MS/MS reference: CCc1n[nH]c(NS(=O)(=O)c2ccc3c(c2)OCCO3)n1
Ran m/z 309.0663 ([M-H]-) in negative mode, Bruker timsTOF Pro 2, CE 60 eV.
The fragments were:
{"productMz": [63.961,94.030,95.014,107.014,110.061,111.068,120.056,122.024,123.009,132.032,134.024,135.046,137.047,174.055,189.078,199.008],
 "intensity": [0.08,0.15,0.68,0.65,0.10,0.52,0.10,0.62,0.34,0.07,0.23,0.58,1.00,0.13,0.08,0.07],
 "ion": ["O2S-","","","C6H3O2-","","C4H7N4-","","","","","","C8H7O2-","","","","C8H7O4S-"]}
Collision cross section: 171.6
